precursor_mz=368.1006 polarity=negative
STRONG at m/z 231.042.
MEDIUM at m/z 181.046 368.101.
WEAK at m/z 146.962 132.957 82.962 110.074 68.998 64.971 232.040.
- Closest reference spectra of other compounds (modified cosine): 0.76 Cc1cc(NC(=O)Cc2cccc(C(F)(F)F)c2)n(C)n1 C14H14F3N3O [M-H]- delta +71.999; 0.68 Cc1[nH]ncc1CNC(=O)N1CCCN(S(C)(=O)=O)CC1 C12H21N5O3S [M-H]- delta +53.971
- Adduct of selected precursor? [M-H]-
- Which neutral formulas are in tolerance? C12H18F3N5O3S (-1.0 ppm), C16H23Cl2F2NO2 (+1.3 ppm), C11H16N9O4P (+4.3 ppm); 109 CHNOPSFCl formulas within 10 ppm
- Which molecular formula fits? C12H18F3N5O3S
- Main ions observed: 231.042 C6H10F3N2O2S-, 146.962 CF3NO2S-, 132.957 CF3O2S-
- Structure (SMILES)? CCn1cc(NC(=O)NC2CCN(S(=O)(=O)C(F)(F)F)CC2)cn1
- Which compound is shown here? 3-(1-ethyl-1H-pyrazol-4-yl)-1-(1-trifluoromethanesulfonylpiperidin-4-yl)urea
- Which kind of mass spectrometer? Bruker timsTOF Pro 2
- CE: 20/40/60 eV combined
- CCS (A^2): 184.2
